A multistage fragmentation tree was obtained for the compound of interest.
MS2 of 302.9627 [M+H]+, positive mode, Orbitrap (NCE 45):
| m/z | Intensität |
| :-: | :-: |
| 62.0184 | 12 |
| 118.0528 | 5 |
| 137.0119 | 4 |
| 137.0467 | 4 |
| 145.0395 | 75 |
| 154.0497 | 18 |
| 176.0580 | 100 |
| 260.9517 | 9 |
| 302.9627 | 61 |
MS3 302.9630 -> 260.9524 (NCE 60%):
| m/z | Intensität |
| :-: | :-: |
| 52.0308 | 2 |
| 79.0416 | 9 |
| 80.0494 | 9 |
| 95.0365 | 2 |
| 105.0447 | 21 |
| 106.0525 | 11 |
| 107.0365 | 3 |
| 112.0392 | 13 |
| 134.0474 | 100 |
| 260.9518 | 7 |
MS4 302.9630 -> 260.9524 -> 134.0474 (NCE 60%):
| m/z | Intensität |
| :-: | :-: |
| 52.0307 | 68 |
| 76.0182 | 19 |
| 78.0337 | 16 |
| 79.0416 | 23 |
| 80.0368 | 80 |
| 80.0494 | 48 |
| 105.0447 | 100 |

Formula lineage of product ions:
C9H8IN2O2+ -(C2H2O)-> C7H6IN2O+ -(I)-> C7H6N2O+
Formula: C9H7IN2O2
Smiles: COC(=O)c1ccc2ncc(I)n2c1
